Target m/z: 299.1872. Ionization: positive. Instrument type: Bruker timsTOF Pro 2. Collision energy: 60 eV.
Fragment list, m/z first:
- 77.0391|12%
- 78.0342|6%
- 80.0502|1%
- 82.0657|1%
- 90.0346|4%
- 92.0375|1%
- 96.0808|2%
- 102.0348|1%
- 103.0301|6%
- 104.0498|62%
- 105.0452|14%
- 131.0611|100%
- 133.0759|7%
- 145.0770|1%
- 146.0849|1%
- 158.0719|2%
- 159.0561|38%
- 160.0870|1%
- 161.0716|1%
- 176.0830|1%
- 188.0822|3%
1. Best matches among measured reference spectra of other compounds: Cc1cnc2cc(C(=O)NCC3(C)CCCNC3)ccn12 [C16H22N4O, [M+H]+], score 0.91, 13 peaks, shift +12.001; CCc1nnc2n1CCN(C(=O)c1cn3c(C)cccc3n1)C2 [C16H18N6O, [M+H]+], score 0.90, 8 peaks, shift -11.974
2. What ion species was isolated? [M+H]+
3. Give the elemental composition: C17H22N4O
4. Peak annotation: 159.0561 C9H7N2O+, 133.0759 C8H9N2+, 131.0611 C8H7N2+, 105.0452 C6H5N2+, 78.0342 C5H4N+, 77.0391 C6H5+
5. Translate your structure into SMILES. Cc1cnc2cc(C(=O)NCC3CCN(C4CC4)C3)ccn12
